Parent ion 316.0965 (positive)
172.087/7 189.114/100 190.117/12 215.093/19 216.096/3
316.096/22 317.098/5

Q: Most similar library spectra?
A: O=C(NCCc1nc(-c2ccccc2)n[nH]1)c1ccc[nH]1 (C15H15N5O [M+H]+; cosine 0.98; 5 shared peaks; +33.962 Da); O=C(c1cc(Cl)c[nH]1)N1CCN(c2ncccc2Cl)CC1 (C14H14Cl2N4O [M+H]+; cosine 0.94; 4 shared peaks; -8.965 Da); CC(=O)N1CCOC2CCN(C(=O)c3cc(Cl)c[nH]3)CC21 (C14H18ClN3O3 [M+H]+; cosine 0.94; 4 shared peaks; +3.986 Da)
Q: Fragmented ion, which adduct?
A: [M+H]+
Q: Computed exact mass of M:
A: 315.0887
Q: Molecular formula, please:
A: C15H14ClN5O
Q: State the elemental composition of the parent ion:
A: C15H15ClN5O+
Q: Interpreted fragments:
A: 215.093 C11H11N4O+; 189.114 C10H13N4+; 172.087 C10H10N3+
Q: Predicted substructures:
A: amide, benzene ring, aryl chloride
Q: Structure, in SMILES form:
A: c1(CCNC(=O)c2cc(Cl)c[nH]2)nc(-c2ccccc2)n[nH]1
Q: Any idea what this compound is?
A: 4-chloro-N-[2-(3-phenyl-1H-1,2,4-triazol-5-yl)ethyl]-1H-pyrrole-2-carboxamide
Q: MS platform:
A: Bruker timsTOF Pro 2
Q: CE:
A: 20 eV
Q: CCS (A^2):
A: 175.8
